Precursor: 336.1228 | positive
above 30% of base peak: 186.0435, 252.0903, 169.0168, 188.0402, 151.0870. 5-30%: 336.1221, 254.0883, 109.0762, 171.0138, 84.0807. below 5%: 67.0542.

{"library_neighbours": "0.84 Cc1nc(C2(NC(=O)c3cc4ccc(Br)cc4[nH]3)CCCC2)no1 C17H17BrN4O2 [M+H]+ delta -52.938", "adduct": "[M+H]+", "candidate_formulas": "C10H15F2N7O4 (+0.5 ppm), C15H18ClN5O2 (+1.9 ppm), C10H20F3N3O4S (+8.5 ppm); 67 CHNOPSFCl formulas within 10 ppm", "formula": "C15H18ClN5O2", "groups": "amide, pyrazole, aryl chloride", "smiles": "Cc1nc(C2(NC(=O)c3[nH]nc(C4CC4)c3Cl)CCCC2)no1", "name": "4-chloro-3-cyclopropyl-N-[1-(5-methyl-1,2,4-oxadiazol-3-yl)cyclopentyl]-1H-pyrazole-5-carboxamide", "instrument": "Bruker timsTOF Pro 2", "collision_energy": "20 eV", "ccs": "178.3"}
